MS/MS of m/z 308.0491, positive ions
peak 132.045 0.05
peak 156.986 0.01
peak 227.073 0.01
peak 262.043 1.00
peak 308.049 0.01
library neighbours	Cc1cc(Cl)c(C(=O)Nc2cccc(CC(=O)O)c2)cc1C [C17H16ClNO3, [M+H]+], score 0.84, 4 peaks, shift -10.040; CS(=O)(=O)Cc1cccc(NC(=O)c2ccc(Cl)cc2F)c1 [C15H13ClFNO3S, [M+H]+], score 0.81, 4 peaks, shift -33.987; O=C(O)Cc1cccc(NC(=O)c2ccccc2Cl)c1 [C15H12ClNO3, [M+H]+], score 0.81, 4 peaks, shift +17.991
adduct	[M+H]+
formula	C15H11ClFNO3
fragments	262.043 C14H10ClFNO+, 132.045 C8H6NO+
smiles	O=C(O)Cc1cccc(NC(=O)c2ccc(F)cc2Cl)c1
instrument	Bruker timsTOF Pro 2
collision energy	20 eV
ccs	163.8
